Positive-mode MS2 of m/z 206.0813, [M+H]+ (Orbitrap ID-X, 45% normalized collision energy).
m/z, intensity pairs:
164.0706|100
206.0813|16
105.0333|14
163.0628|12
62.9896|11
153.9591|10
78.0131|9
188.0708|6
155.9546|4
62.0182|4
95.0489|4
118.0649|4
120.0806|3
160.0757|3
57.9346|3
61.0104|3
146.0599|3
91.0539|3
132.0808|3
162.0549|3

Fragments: 188.0708 C11H10NO2+, 164.0706 C9H10NO2+, 163.0628 C9H9NO2+, 105.0333 C7H5O+, 95.0489 C6H7O+
Neutral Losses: H2O (water) to 188.0708
Diagnostic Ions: 105.0333 = benzoyl; 91.0539 = benzyl/tropylium
Formula: C11H11NO3
Rdbe: 7
Groups: carboxylic acid, lactam, benzene ring
Smiles: OC(=O)c1ccc2c(c1)N(C)C(=O)CC2
